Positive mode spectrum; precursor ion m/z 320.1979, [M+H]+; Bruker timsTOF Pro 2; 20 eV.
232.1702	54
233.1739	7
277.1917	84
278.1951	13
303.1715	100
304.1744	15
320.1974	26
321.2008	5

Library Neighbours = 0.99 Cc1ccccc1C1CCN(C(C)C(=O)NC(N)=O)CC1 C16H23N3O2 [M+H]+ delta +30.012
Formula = C17H25N3O3
Neutral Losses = H3N (ammonia) to 303.1715; CHNO (isocyanic acid) to 277.1917
Name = (2-{3-[(2-methoxyphenyl)methyl]piperidin-1-yl}propanoyl)urea
Smiles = COc1ccccc1CC1CCCN(C(C)C(=O)NC(N)=O)C1
